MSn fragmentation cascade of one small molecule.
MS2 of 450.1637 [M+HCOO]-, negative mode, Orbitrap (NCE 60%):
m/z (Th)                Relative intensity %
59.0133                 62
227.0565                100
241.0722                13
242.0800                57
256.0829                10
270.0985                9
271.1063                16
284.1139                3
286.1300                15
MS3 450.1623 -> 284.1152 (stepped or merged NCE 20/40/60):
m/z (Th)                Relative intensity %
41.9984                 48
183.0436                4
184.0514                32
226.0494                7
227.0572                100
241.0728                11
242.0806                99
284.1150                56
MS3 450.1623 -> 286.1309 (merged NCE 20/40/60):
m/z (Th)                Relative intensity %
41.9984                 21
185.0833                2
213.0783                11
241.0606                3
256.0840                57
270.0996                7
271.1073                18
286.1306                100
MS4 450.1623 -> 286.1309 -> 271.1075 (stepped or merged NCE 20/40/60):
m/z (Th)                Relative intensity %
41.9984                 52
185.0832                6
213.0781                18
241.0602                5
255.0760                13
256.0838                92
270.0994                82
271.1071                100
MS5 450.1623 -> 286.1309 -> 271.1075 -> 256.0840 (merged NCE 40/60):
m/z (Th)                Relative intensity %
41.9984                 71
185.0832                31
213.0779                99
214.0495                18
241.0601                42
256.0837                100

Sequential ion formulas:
C19H24N5O8- -(C5H10O6)-> C14H14N5O2-
C19H24N5O8- -(C5H8O6)-> C14H16N5O2- -(CH3)-> C13H13N5O2- -(CH3)-> C12H10N5O2-
formula: C18H23N5O6
smiles: Cc1cc2nc3c(=O)[nH]c(=O)nc-3n(CC(O)C(O)C(O)CO)c2cc1N(C)C
name: Roseoflavin
